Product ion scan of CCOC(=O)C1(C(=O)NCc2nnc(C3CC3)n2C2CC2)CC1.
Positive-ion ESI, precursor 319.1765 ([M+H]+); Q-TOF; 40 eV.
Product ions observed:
strong (>30%): 113.024 [C5H5O3+] 141.055 [C7H9O3+] 162.104 [C9H12N3+] 205.109 [C10H13N4O+]
medium (5-30%): 95.013 [C5H3O2+] 122.072 [C6H8N3+] 134.072 [C7H8N3+] 150.104 [C8H12N3+]
CCS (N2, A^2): 179.7
